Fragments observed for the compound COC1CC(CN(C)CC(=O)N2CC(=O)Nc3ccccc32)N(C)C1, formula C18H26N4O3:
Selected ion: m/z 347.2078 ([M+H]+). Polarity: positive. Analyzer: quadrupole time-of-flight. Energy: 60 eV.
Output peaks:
77.0389:3 79.0552:4 80.0503:11 81.0574:22 82.0653:11 84.0448:3 84.0811:11 85.0651:10 86.0603:4 94.0656:21 96.0813:72 98.0607:3 98.0967:3 100.0762:8 113.0838:5 128.1074:100
CCS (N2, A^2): 180.0
